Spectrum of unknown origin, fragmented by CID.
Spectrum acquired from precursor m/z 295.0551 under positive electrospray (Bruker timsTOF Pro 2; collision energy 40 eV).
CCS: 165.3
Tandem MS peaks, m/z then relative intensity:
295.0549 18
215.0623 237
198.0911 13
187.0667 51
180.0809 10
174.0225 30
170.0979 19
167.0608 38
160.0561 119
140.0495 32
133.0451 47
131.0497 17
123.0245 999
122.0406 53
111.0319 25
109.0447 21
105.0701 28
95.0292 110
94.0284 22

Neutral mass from [M+H]+: 295.0551 - 1.0073 = 294.0478 Da.
Mass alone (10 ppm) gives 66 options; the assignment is C13H11FN2O3S, error +1.3 ppm, RDBE 9.
Top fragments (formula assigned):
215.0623 C12H8FN2O+, loss of CH4O2S
187.0667 C11H8FN2+, loss of C2H4O3S
167.0608 C11H7N2+, loss of C2H5FO3S
123.0245 C7H4FO+, loss of C6H8N2O2S
122.0406 C7H5FN+, loss of C6H7NO3S
95.0292 C6H4F+, loss of C7H8N2O3S
Fragment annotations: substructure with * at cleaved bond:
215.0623 *c1ccc(NC(=O)c2ccccc2F)cn1
123.0245 *C(=O)c1ccccc1F
95.0292 *c1ccccc1F
Correct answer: CS(=O)(=O)c1ccc(NC(=O)c2ccccc2F)cn1 with formula C13H11FN2O3S
